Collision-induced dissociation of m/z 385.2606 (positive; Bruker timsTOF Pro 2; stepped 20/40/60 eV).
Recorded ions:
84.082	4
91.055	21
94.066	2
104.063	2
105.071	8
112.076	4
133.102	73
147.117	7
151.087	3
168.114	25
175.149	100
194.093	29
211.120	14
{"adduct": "[M+H]+", "neutral_mass": "384.2525", "precursor_ion": "C22H33N4O2+", "fragments": "194.093 C9H12N3O2+, 175.149 C13H19+, 133.102 C10H13+", "diagnostic_ions": "91.055 = benzyl/tropylium; 84.082 = tetrahydropyridinium (piperidine type)", "formula": "C22H32N4O2", "rdbe": "9", "groups": "urea; benzene ring; piperidine", "smiles": "CCCc1ccc(C(NC(=O)N2CCC(c3nc(C)no3)CC2)C(C)C)cc1"}
